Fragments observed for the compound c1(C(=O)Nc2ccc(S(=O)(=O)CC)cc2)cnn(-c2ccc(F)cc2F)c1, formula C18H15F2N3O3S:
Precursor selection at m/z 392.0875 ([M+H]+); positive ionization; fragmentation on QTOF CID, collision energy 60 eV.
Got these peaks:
113.0200[9.1]; 125.0203[8.7]; 140.0311[43.3]; 143.0368[9.2]; 151.0357[8.5]; 152.0312[55.4]; 159.0360[6.9]; 164.0315[6.7]; 179.0420[17.0]; 180.0263[28.7]; 207.0370[100.0]
CCS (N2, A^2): 185.7
